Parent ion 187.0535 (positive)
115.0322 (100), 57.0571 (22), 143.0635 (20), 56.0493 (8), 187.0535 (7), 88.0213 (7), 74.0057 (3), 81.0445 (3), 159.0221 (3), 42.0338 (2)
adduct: [M+H]+
formula: C7H10N2O2S
fragments: 143.0635 C6H11N2S+, 115.0322 C4H7N2S+
class: Imidazoles
name: Carbimazole
smiles: CCOC(=O)n1ccn(C)c1=S
instrument: Orbitrap ID-X, MSn scans merged into one pseudo-MS2
collision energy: NCE 20/30/40/60 merged
